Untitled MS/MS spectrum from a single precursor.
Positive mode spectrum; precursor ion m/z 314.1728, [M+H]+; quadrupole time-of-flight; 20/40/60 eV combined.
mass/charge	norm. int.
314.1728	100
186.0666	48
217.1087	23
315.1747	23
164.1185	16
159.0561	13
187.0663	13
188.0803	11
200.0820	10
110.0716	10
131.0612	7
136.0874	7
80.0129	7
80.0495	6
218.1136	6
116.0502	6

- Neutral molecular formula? C15H19N7O
- Please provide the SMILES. Cc1noc2ncnc(N3CCC(Cc4nncn4C)CC3)c12
